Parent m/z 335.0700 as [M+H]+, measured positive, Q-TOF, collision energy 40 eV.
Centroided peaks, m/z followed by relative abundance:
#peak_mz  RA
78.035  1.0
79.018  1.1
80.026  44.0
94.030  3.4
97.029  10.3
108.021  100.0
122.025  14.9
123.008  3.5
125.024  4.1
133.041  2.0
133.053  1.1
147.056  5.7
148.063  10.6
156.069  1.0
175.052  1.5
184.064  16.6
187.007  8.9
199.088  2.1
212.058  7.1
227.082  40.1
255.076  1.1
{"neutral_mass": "334.0623", "precursor_ion": "C15H15N2O5S+", "fragments": "227.082 C13H11N2O2+, 148.063 C8H8N2O+, 147.056 C8H7N2O+, 80.026 C5H4O+", "formula": "C15H14N2O5S", "rdbe": "10", "smiles": "COc1ccc(-c2noc(-c3ccc(CS(C)(=O)=O)o3)n2)cc1"}
